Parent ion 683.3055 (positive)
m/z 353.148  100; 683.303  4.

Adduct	[2M+Na]+
Formula	C18H22N2O4
Instrument	Bruker timsTOF Pro 2
Collision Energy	20 eV
Ccs	259.5
